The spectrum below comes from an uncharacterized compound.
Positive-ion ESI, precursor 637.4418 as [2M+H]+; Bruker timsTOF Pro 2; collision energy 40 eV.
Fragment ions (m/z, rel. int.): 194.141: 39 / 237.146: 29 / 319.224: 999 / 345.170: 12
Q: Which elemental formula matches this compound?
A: C16H26N6O
Q: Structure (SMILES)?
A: Cc1nnc2n1CCN(C1CN(C(=O)NC3CCCCC3)C1)C2
